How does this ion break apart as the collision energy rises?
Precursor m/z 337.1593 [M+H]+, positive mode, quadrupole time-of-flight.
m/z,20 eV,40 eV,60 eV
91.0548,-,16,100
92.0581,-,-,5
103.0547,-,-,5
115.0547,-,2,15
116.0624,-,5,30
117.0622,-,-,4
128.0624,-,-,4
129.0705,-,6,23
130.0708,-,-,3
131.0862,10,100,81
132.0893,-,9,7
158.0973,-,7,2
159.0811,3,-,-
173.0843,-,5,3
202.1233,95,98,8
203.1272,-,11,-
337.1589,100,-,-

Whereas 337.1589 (C17H25N2O3S+) is the most intense fragment under gentle conditions, 91.0548 (C7H7+) prevails under harsh ones.
fragments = 202.1233 C13H16NO+, 131.0862 C10H11+, 129.0705 C10H9+, 116.0624 C9H8+, 115.0547 C9H7+, 91.0548 C7H7+
formula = C17H24N2O3S
smiles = Cc1ccccc1C1(C(=O)NCCN2CCS(=O)(=O)CC2)CC1
